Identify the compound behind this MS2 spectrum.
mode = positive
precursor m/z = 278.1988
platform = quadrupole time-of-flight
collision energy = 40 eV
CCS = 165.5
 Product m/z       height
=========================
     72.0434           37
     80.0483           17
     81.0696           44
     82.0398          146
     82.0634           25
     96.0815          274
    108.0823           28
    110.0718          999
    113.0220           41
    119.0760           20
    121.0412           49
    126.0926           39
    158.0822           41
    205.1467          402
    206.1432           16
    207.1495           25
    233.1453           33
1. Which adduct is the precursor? [M+H-H2O]+
2. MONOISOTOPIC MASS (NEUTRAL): 295.2008
3. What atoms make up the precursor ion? C14H24N5O+
4. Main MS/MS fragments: 205.1467 C11H17N4+; 110.0718 C5H8N3+; 96.0815 C6H10N+; 82.0398 C3H4N3+; 81.0696 C6H9+
5. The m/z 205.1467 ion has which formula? C11H17N4+
6. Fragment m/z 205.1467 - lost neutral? C3H7NO
7. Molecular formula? C14H25N5O2
8. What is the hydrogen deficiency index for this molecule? 5
9. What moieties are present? amide; alcohol; tertiary amine; piperidine
10. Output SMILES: CCn1ncc(CN2CCCC(O)(CC(=O)N(C)C)C2)n1
11. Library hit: 2-{1-[(2-ethyl-2H-1,2,3-triazol-4-yl)methyl]-3-hydroxypiperidin-3-yl}-N,N-dimethylacetamide
